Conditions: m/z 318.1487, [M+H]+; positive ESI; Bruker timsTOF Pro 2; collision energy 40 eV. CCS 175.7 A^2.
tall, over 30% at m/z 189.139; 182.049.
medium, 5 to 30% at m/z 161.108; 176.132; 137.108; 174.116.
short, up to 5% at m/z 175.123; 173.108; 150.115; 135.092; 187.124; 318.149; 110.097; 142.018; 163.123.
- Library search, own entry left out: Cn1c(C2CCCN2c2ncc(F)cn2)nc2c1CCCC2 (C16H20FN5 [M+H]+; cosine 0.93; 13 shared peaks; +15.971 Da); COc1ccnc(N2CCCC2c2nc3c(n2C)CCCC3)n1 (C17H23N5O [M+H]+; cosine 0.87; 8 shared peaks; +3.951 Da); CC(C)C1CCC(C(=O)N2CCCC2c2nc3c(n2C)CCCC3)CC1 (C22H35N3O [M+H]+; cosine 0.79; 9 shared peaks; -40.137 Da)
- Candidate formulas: C13H21ClFN5O (-1.4 ppm), C10H24FN3O5S (-2.0 ppm), C16H20ClN5 (+2.2 ppm), C11H25FNO6P (+3.4 ppm), C13H20FN3O5 (+8.6 ppm); 42 CHNOPSFCl formulas within 10 ppm
- Give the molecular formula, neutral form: C16H20ClN5
- Main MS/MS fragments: 189.139 C12H17N2+, 182.049 C8H9ClN3+, 174.116 C11H14N2+, 137.108 C8H13N2+
- Neutral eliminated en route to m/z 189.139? C4H4ClN3
- Compound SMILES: c1(Cl)cnc(N2CCCC2c2nc3c(n2C)CCCC3)nc1
